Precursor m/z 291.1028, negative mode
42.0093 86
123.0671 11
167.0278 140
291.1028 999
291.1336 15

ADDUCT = [M-H]-
FORMULA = C12H16N6OS
SMILES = n1n[nH]nc1C(NC(=O)c1csc(C2CC2)n1)C(C)C
INSTRUMENT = Orbitrap ID-X
COLLISION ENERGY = NCE 20
